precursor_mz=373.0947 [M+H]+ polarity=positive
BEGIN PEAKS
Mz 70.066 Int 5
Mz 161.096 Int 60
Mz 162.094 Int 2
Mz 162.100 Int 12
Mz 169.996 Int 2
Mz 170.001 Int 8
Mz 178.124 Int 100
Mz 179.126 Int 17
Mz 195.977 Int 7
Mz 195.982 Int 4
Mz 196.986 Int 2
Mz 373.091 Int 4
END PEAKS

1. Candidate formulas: C15H15F3N4O2S (+1.7 ppm), C12H19F3N4O2S2 (-7.3 ppm), C15H27Cl2O2PS (+7.5 ppm); 155 CHNOPSFCl formulas within 10 ppm
2. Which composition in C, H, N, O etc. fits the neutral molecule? C15H15F3N4O2S
3. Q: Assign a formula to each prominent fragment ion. 178.124 C11H16NO+, 170.001 C3H3F3N3S+, 161.096 C11H13O+
4. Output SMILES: COc1ccc(C(NC(=O)Nc2nnc(C(F)(F)F)s2)C2CC2)cc1
5. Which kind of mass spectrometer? Bruker timsTOF Pro 2
6. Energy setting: 20 eV
7. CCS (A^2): 183.7
